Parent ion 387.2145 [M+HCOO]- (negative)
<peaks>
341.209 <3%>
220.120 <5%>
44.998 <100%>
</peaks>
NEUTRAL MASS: 342.2168
FORMULA: C18H26N6O
FRAGMENTS: 341.209 C18H25N6O-; 220.120 C10H14N5O-
SMILES: Cc1cc(N(C)C)nc(NCCNC(=O)Nc2ccc(C)c(C)c2)n1
INSTRUMENT: Orbitrap ID-X
COLLISION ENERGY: NCE 15%
